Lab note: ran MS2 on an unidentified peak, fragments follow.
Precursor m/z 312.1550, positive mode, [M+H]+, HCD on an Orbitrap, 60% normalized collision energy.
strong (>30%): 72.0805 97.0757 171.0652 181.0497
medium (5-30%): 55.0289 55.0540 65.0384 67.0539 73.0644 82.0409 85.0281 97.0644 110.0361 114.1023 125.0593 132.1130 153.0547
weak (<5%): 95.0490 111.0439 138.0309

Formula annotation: C14H21N3O5
Which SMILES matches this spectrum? COc1cc(C(=O)OCCCCN=C(N)N)cc(OC)c1O
Molecule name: Leonurine
